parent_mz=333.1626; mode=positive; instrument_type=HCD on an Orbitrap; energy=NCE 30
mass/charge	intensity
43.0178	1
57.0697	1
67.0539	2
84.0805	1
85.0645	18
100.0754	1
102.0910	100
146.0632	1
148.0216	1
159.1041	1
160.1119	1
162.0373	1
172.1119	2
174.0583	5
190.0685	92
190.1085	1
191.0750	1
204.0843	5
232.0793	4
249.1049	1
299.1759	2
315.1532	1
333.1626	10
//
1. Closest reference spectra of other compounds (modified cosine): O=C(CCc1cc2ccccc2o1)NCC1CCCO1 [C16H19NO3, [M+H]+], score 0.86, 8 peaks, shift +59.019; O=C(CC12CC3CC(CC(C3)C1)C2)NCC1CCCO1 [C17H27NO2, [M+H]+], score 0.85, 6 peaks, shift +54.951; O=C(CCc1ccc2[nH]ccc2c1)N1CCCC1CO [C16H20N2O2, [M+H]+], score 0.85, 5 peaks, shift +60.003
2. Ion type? [M+H]+
3. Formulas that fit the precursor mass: C10H20N8O5 (-1.0 ppm), C18H24N2O2S (-1.6 ppm), C13H27F2O5P (-3.3 ppm); 26 CHNOPSFCl formulas within 5 ppm
4. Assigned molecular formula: C18H24N2O2S
5. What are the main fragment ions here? 190.0685 C11H12NS+, 102.0910 C5H12NO+, 85.0645 C5H9O+
6. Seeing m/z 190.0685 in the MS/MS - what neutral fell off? C7H13NO2
7. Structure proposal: CCCn1cc(SCC(=O)NCC2CCCO2)c2ccccc21
